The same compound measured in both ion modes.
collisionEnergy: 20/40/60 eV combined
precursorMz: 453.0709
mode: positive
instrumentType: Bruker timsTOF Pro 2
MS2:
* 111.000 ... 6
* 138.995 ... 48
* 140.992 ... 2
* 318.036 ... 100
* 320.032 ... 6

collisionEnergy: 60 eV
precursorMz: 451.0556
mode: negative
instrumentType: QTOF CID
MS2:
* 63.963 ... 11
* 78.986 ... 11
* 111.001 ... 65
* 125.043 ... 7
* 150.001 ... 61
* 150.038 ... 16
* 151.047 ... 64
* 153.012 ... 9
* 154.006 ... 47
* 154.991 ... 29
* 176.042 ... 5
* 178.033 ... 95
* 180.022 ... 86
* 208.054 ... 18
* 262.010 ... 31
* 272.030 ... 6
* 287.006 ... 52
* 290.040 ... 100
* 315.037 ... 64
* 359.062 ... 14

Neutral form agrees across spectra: 452.0636 from 453.0709 as [M+H]+; 452.0629 from 451.0556 as [M-H]-.
{"formula": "C20H21ClN2O4S2", "fragments": "from the [M-H]- precursor, 315.037 C16H12ClN2OS-, 290.040 C15H13ClNOS-, 178.033 C9H8NOS-, 151.047 C8H9NS-, 111.001 C6H4Cl-", "smiles": "O=C(Nc1sc2c(c1C(=O)NC1CCS(=O)(=O)C1)CCCC2)c1ccc(Cl)cc1"}
